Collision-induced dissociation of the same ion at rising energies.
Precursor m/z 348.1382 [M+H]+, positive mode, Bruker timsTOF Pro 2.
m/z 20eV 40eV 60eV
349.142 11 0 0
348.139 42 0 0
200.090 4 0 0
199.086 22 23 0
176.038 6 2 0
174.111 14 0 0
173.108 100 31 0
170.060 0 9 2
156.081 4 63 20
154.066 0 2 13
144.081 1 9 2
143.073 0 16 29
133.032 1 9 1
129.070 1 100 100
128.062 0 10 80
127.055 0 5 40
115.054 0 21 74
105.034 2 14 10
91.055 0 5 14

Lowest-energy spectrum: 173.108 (C11H13N2+) on top. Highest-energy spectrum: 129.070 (C10H9+) on top.
Which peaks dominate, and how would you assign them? 199.086 C12H11N2O+, 173.108 C11H13N2+, 156.081 C11H10N+, 154.066 C11H8N+, 143.073 C10H9N+, 129.070 C10H9+, 128.062 C10H8+, 127.055 C10H7+
Molecular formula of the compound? C17H21N3O3S
SMILES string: N#CC1CN(C(=O)NCC2CCCS2(=O)=O)CC1c1ccccc1
